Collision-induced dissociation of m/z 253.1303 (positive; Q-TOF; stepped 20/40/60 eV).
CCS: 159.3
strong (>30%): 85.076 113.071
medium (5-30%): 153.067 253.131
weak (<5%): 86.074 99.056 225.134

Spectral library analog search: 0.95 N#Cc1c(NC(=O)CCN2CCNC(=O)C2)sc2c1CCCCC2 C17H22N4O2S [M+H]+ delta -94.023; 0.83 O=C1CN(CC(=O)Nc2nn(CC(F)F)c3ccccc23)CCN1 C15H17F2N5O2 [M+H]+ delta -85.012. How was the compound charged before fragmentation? [M+H]+. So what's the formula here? C11H16N4O3. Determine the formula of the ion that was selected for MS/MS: C11H17N4O3+. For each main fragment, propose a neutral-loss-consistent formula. 153.067 C7H9N2O2+; 113.071 C5H9N2O+; 85.076 C4H9N2+. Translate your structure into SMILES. Cc1cc(NC(=O)CCN2CCNC(=O)C2)no1.
